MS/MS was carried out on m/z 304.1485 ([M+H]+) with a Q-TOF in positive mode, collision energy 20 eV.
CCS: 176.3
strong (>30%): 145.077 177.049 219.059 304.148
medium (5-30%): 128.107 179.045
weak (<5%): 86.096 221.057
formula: C16H21N3OS
smiles: CC(SCC(=O)NC1CCCC1)c1nc2ccccc2[nH]1
